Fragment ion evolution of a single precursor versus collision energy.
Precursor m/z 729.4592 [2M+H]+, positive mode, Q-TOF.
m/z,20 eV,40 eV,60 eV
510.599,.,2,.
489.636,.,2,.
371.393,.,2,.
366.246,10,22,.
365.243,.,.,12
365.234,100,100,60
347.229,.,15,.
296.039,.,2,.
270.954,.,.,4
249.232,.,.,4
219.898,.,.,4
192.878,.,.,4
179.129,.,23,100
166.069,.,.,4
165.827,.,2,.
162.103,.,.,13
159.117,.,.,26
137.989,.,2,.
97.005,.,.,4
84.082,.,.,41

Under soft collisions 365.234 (C22H29N4O+) leads; under hard collisions 179.129 (C9H15N4+) leads.
- MolecularFormula: C22H28N4O
- Name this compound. N-[1-(4-phenylcyclohexanecarbonyl)piperidin-4-yl]pyridazin-3-amine
- What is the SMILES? c1cccc(C2CCC(C(=O)N3CCC(Nc4cccnn4)CC3)CC2)c1
